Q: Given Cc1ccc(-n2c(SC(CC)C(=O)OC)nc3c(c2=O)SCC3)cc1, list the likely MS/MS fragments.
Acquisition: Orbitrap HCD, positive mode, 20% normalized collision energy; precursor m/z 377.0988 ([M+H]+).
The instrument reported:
DOMINANT, > 30 %: 377.0983 [C18H21N2O3S2+] | INTERMEDIATE, 5–30 %: 277.0462 [C13H13N2OS2+],345.0722 [C17H17N2O2S2+] | MINOR, ≤ 5 %: 196.0425,243.0583 [C13H11N2OS+],317.0775 [C16H17N2OS2+]
